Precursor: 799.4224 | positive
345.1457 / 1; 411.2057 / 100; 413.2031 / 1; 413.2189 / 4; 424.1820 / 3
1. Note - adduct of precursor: [2M+Na]+
2. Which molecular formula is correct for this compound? C22H29FN2O3
3. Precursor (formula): C44H58F2N4NaO6+
4. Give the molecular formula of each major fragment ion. 411.2057 C22H29FN2NaO3+
5. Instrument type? Bruker timsTOF Pro 2
6. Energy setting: 40 eV
7. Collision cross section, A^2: 283.9
